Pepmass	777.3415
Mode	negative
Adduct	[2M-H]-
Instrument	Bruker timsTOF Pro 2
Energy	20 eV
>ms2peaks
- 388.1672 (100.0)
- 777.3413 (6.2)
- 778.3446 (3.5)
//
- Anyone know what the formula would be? C23H23N3O3
- What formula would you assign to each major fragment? 388.1672 C23H22N3O3-
